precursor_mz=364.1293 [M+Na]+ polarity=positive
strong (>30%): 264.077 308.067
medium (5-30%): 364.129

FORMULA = C15H23N3O4S
PRECURSOR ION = C15H23N3NaO4S+
FRAGMENTS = 308.067 C11H15N3NaO4S+; 264.077 C10H15N3NaO2S+
NEUTRAL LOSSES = C4H8 (butene) to 308.067; C5H8O2 (a Boc group, as isobutene + CO2) to 264.077
SMILES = CCOC(=O)c1csc(N2CCN(C(=O)OC(C)(C)C)CC2)n1
INSTRUMENT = Orbitrap ID-X
COLLISION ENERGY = NCE 20
